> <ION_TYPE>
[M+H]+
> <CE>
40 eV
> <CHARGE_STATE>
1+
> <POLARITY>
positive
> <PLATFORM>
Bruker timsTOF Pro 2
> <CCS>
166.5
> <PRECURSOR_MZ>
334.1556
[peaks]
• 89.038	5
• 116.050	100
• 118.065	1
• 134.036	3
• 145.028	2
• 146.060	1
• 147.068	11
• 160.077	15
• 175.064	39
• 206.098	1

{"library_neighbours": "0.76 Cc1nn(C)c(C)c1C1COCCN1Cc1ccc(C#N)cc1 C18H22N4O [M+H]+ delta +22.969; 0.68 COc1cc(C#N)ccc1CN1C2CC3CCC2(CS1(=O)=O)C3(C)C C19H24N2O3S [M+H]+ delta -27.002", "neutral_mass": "333.1477", "formula": "C20H19N3O2", "fragments": "175.064 C10H9NO2+; 160.077 C10H10NO+; 116.050 C8H6N+", "smiles": "CN1CC(C(=O)N(C)Cc2cccc(C#N)c2)c2ccccc2C1=O"}
